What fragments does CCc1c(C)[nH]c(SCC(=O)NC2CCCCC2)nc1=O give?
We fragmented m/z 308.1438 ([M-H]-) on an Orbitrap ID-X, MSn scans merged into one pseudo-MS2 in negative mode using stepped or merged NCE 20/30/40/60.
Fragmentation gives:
40.0065	39
41.0143	101
41.9983	23
57.9753	32
123.0927	434
134.0071	56
137.0718	29
152.0827	22
169.0437	25
175.0336	25
183.0595	134
209.0390	80
234.1612	999
308.1441	206
